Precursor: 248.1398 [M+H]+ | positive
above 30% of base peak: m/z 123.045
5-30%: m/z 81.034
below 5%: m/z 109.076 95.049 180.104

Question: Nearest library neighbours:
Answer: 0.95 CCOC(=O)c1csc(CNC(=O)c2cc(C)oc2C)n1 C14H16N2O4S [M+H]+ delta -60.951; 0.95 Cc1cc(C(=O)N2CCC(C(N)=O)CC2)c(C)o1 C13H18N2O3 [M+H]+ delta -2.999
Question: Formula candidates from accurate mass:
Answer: C13H17N3O2 (+1.8 ppm), C10H18FN3O3 (-2.8 ppm), C11H22NO3P (-4.9 ppm); 6 CHNOPSFCl formulas within 10 ppm
Question: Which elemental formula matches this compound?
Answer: C13H17N3O2
Question: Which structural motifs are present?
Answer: amide; furan; pyrazole
Question: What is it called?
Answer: 2,5-dimethyl-N-[3-(1H-pyrazol-1-yl)propyl]furan-3-carboxamide
Question: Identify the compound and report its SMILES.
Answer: C(CCNC(=O)c1cc(C)oc1C)n1cccn1
Question: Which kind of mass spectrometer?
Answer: Bruker timsTOF Pro 2
Question: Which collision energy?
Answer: 40 eV
Question: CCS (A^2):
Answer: 156.2
